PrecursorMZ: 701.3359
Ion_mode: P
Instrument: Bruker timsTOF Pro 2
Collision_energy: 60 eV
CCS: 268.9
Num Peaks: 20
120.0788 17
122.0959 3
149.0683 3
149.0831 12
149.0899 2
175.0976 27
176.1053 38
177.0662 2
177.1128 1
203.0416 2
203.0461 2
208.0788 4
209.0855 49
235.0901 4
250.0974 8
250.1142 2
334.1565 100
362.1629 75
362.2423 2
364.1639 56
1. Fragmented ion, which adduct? [2M+Na]+
2. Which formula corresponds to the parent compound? C15H25N5O2S
3. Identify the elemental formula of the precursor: C30H50N10NaO4S2+
4. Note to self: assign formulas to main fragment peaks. 209.0855 C9H13N4S+, 176.1053 C9H15NNaO+, 120.0788 C6H11NNa+
5. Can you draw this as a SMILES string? CC(Sc1nnnn1C1CCOCC1)C(=O)NC1CCCCC1
